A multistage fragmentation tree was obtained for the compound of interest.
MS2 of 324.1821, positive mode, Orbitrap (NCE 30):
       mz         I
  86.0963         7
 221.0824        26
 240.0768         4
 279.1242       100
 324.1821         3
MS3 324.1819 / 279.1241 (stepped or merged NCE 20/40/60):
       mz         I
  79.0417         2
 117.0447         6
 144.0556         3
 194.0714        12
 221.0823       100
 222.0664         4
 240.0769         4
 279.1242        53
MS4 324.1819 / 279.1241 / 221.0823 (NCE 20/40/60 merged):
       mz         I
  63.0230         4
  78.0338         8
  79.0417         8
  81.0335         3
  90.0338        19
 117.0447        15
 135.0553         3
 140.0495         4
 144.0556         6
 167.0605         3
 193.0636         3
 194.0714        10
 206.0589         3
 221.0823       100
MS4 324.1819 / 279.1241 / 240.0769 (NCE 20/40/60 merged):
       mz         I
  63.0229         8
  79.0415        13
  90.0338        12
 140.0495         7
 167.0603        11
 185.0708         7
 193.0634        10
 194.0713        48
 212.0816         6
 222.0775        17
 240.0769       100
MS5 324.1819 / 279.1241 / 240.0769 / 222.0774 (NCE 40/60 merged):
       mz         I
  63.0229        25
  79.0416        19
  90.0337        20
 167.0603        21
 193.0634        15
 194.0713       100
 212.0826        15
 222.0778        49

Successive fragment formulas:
C18H22N5O+, minus C2H7N gives C16H15N4O+, minus C3H6O gives C13H9N4+
What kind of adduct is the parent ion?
[M+H]+
Neutral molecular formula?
C18H21N5O
Structure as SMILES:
CC(CN(C)C)NC(=O)c1cccc2[nH]c(-c3ccncc3)nc12
